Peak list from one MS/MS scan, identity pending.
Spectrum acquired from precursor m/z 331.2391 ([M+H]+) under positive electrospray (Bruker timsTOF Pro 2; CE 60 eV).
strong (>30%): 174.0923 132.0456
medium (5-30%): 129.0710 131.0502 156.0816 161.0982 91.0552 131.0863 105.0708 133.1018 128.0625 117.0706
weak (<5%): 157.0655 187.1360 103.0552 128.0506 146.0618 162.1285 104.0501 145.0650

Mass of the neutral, [M+H]+ basis: 331.2391 - 1.0073 = 330.2318 Da
Q: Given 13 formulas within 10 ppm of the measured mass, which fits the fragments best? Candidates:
C13H30N8S +1.2 ppm, 17%
C20H30N2O2 +3.3 ppm, 100%
C10H28F2N8O2 +4.5 ppm, 42%
C15H31ClN6 +5.9 ppm, 60%
C25H30 -8.9 ppm, 27%
C20H30N2O2 was retained as the molecular formula: +3.3 ppm, RDBE 7, best fragment agreement.
Main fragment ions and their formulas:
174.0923 C11H12NO+, loss of C9H19NO
156.0816 C11H10N+, loss of C9H21NO2
131.0863 C10H11+, loss of C10H20N2O2
129.0710 C10H9+, loss of C10H22N2O2
91.0552 C7H7+, loss of C13H24N2O2; benzyl/tropylium
Identified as 2-(4-tert-butylphenyl)-N-[(oxolan-3-yl)methyl]pyrrolidine-1-carboxamide (C20H30N2O2); SMILES: CC(C)(C)c1ccc(C2CCCN2C(=O)NCC2CCOC2)cc1
A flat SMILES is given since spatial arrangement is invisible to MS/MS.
